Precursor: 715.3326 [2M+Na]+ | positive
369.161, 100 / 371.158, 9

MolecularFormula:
C19H26N2O2S
Anyone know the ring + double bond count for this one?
8
Instrument:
Bruker timsTOF Pro 2
CE:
40 eV
CCS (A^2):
263.6
